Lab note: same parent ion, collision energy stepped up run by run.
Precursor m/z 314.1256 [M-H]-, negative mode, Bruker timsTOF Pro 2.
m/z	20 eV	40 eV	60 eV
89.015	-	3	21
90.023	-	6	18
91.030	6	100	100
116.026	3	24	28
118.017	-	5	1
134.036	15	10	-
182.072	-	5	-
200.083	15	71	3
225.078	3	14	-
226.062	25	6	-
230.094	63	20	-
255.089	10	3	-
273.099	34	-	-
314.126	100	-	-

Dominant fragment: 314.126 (C15H16N5O3-) at low energy, 91.030 (C5H3N2-) at high energy.
Formula	C15H17N5O3
Smiles	c1cc(C#N)[nH]c1C(=O)NC(c1nc(C)no1)C1CCOCC1
